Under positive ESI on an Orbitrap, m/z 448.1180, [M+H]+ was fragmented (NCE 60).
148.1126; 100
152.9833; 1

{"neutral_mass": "447.1109", "formula": "C21H25N3O2S3", "fragments": "148.1126 C10H14N+", "smiles": "Cc1nc(-c2cc(S(=O)(=O)N3CCN(c4cccc(C)c4C)CC3)c(C)s2)cs1", "name": "1-(2,3-DIMETHYLPHENYL)-4-{[2-METHYL-5-(2-METHYL-1,3-THIAZOL-4-YL)THIOPHEN-3-YL]SULFONYL}PIPERAZINE"}
